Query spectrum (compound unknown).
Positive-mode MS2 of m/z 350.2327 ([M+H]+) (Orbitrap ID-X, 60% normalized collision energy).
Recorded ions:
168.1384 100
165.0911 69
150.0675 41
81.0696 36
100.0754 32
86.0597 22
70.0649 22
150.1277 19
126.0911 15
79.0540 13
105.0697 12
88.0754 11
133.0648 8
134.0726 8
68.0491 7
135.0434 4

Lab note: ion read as [M+H]+, so M = 350.2327 - 1.0073 = 349.2254 Da.
Filtering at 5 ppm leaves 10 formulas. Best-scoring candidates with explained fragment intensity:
C20H31NO4 +0.3 ppm, 100%
C18H33F2NOS +0.9 ppm, 66%
C13H31N7O2S -1.6 ppm, 66%
C14H32N5O3P +3.3 ppm, 79%
C13H28FN7O3 +4.7 ppm, 78%
Preferred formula C20H31NO4 -- +0.3 ppm, RDBE 6, strongest fragment support.
Can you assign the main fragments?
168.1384 C10H18NO+, loss of C10H14O3
165.0911 C10H13O2+, loss of C10H19NO2
150.0675 C9H10O2+, loss of C11H22NO2
100.0754 C5H10NO+, loss of C15H22O3
86.0597 C4H8NO+, loss of C16H24O3
81.0696 C6H9+, loss of C14H23NO4
70.0649 C4H8N+, loss of C16H24O4; pyrrolinium (proline/pyrrolidine immonium)
Q: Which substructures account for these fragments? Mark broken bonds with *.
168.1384 *C1CCCCC1N1CCC(O)C1
165.0911 *CCc1ccc(OC)c(OC)c1
150.0675 *Cc1ccc(OC)c(OC)c1
100.0754 *C(*)N1CCC(O)C1
Pretty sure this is Vernakalant, C20H31NO4, SMILES c1cc(CCOC2CCCCC2N2CCC(O)C2)cc(OC)c1OC.
